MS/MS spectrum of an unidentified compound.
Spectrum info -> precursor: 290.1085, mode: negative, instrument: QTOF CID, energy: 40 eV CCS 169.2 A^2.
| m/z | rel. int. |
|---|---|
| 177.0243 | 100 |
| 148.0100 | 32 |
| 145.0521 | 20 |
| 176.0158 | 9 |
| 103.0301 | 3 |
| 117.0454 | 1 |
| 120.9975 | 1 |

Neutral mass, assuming [M-H]-: 290.1085 + 1.0073 = 291.1158 Da.
Elemental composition C13H17N5OS (+1.4 ppm, RDBE 8), picked from 26 formulas within 10 ppm.
Explained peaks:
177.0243 C7H5N4S-, loss of C6H11NO
145.0521 C7H5N4-, loss of C6H11NOS
Substructures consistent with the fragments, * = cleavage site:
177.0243 *Sc1n[nH]c(-c2ccccn2)n1
145.0521 *c1n[nH]c(-c2ccccn2)n1
The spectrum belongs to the C13H17N5OS compound c1ccc(-c2nc(SCCCC(=O)N(C)C)n[nH]2)nc1.
